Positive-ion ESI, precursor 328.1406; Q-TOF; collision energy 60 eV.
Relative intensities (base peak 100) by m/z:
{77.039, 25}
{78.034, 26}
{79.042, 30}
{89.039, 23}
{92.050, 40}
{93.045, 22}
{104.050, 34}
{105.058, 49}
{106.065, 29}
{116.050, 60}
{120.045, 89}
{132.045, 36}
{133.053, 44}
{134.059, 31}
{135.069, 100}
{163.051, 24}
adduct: [M+H]+
neutral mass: 327.1331
precursor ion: C16H18N5O3+
fragments: 132.045 C8H6NO+; 120.045 C7H6NO+; 116.050 C8H6N+; 105.058 C7H7N+; 92.050 C6H6N+
diagnostic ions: 77.039 = phenyl
formula: C16H17N5O3
rdbe: 11
groups: amide, methoxy, aniline nitrogen, benzene ring, pyridine
smiles: COc1ccc(C(N)=O)cc1NCCn1nc2ccccn2c1=O
